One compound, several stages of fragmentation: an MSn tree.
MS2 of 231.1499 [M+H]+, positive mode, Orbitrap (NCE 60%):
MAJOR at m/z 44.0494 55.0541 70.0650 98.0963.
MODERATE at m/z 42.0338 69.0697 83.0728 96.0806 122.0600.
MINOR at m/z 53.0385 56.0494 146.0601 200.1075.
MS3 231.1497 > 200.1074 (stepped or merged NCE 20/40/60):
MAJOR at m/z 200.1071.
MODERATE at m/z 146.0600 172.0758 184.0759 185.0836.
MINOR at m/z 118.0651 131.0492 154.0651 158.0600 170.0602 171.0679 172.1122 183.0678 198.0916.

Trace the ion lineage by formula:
C14H19N2O+ -(CH5N)-> C13H14NO+
Formula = C14H18N2O
Smiles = CN1CCC(c2c[nH]c3ccc(O)cc23)CC1
